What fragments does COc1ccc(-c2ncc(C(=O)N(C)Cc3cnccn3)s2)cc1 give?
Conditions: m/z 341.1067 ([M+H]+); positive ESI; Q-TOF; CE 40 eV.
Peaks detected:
strong (>30%): 190.0328
medium (5-30%): 192.0483 218.0278 93.0452 133.0526 177.0250 150.0667 192.0286
